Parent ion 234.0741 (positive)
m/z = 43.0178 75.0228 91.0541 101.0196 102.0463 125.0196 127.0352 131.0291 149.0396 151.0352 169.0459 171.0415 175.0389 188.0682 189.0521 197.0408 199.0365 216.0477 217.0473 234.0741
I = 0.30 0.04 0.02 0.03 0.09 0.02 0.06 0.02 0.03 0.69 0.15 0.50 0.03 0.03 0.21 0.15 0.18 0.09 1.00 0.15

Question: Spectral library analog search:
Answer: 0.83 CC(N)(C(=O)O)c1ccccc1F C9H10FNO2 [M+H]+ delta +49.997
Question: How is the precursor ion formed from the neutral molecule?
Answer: [M+H]+
Question: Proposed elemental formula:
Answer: C10H10F3NO2
Question: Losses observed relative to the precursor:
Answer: H3N (ammonia) to 217.0473
Question: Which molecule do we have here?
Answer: 2-amino-2-[3-(trifluoromethyl)phenyl]propanoic acid
Question: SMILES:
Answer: c1cc(C(F)(F)F)cc(C(C)(N)C(=O)O)c1
Question: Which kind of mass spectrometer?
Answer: Orbitrap ID-X, MSn scans merged into one pseudo-MS2
Question: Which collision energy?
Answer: merged NCE 15/20/40/60
